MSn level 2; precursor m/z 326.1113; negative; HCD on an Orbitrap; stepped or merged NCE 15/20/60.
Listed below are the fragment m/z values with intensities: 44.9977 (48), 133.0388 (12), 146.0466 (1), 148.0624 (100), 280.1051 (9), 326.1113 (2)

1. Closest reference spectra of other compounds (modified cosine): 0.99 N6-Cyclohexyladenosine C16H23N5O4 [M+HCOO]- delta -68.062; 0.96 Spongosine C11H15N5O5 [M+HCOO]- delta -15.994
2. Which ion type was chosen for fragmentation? [M+HCOO]-
3. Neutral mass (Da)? 281.1124
4. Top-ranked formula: C11H15N5O4
5. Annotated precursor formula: C12H16N5O6-
6. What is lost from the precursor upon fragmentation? CH2O2 (formic acid from the adduct) to 280.1051
7. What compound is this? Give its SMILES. CNc1ncnc2c1ncn2C1OC(CO)C(O)C1O
8. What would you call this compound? N6-Methyladenosine
